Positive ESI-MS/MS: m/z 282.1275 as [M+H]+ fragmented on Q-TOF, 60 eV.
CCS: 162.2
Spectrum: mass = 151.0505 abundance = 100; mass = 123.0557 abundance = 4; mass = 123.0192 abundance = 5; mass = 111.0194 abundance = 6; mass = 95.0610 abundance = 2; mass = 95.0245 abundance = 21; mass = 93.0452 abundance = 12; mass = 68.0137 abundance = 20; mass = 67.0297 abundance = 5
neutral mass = 281.1198
precursor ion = C13H20N3O2S+
fragments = 151.0505 C7H7N2O2+, 95.0245 C4H3N2O+, 68.0137 C3H2NO+
formula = C13H19N3O2S
smiles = CC1CN(C(=O)c2cc3n(n2)CCCO3)CC(C)S1
name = 2,6-dimethyl-4-{5H,6H,7H-pyrazolo[3,2-b][1,3]oxazine-2-carbonyl}thiomorpholine
